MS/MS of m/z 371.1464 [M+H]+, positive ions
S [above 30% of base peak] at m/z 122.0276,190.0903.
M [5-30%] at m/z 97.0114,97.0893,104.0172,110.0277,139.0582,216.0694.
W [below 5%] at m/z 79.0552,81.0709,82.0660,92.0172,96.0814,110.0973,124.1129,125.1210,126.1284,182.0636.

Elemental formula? C17H26N2O3S2
Annotate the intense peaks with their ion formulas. 216.0694 C9H14NO3S+; 190.0903 C8H16NO2S+; 139.0582 C8H11S+; 122.0276 C3H8NO2S+; 104.0172 C3H6NOS+
Determine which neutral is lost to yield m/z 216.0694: C8H13NS
SMILES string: C1CN(C(=O)NCC(C)(C)c2cccs2)CCC2(CCC2)S1(=O)=O
MS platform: Bruker timsTOF Pro 2
CE: 40 eV
Collision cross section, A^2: 179.3
